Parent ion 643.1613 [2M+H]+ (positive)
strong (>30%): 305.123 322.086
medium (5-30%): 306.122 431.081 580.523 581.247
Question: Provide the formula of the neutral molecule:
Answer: C14H15N3O4S
Question: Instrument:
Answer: Bruker timsTOF Pro 2
Question: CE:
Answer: 20 eV
Question: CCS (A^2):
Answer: 229.7
